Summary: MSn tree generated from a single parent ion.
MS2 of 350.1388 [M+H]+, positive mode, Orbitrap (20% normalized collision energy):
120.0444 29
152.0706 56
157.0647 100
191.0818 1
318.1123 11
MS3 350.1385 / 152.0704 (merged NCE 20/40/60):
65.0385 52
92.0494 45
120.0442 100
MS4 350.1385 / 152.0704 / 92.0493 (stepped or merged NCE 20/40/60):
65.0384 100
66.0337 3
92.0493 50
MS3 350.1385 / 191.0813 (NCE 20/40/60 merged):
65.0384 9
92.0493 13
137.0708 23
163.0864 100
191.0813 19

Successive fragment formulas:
C21H20NO4+, minus C13H10O2 gives C8H10NO2+, minus C2H4O2 gives C6H6N+
1. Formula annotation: C21H19NO4
2. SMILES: c1(C(=O)OC)ccccc1NC(=O)CCc1ccc(-c2ccccc2)o1
